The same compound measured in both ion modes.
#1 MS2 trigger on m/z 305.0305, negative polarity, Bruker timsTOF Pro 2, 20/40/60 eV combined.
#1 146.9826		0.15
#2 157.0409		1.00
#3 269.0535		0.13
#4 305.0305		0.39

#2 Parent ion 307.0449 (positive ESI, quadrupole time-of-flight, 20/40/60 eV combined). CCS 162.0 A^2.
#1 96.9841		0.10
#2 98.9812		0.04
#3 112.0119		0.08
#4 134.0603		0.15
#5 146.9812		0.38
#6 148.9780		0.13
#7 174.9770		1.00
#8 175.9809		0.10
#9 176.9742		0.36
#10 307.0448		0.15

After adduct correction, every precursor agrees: 306.0378 from 305.0305 as [M-H]-, 306.0376 from 307.0449 as [M+H]+.
Assigned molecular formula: C15H9ClF2N2O
Write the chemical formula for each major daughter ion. from the [M-H]- precursor, 269.0535 C15H7F2N2O-; 157.0409 C9H5N2O-; 146.9826 C6H2ClF2-
Which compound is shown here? 2-chloro-N-[2-(cyanomethyl)phenyl]-4,5-difluorobenzamide
Q: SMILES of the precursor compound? N#CCc1ccccc1NC(=O)c1cc(F)c(F)cc1Cl
